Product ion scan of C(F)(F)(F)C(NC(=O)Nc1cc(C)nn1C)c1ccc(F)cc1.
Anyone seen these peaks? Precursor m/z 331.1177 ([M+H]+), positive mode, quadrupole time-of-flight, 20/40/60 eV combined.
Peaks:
MINOR (<5%):
69.045,95.061 [C5H7N2+],96.059,110.072 [C5H8N3+],128.063,158.082,201.124
INTERMEDIATE (5-30%):
97.064,161.042
DOMINANT (>30%):
112.087 [C5H10N3+],138.067 [C6H8N3O+],331.118 [C14H15F4N4O+]
